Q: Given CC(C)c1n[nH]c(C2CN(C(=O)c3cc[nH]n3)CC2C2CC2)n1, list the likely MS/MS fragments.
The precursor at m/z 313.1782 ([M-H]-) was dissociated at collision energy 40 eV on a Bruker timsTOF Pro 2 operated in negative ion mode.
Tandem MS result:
110.037=3(C4H4N3O-) 122.036=3(C5H4N3O-) 123.081=3(C8H11O-) 149.096=3
174.103=6(C10H12N3-) 176.120=25(C10H14N3-) 190.135=18(C11H16N3-) 217.147=2(C12H17N4-)
219.161=100(C12H19N4-) 313.177=2(C16H21N6O-)
CCS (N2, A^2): 188.0
